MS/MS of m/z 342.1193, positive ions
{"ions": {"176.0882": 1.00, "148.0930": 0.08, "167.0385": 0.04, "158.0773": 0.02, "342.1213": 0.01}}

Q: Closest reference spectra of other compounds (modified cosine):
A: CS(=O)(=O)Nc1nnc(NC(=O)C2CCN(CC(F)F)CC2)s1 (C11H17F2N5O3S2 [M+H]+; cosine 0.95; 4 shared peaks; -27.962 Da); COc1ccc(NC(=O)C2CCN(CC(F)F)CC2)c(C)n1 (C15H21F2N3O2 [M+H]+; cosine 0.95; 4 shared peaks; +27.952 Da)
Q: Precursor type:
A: [M+H]+
Q: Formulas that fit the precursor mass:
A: C14H17F2N5OS (-0.5 ppm), C17H16FN5S (+2.9 ppm), C9H20FN7O2S2 (+4.8 ppm); 32 CHNOPSFCl formulas within 5 ppm
Q: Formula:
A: C14H17F2N5OS
Q: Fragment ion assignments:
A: 176.0882 C8H12F2NO+, 167.0385 C6H7N4S+, 148.0930 C7H12F2N+
Q: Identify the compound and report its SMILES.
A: O=C(Nc1cn[nH]c1-c1nccs1)C1CCN(CC(F)F)CC1
Q: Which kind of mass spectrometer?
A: Orbitrap ID-X
Q: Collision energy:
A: NCE 30%
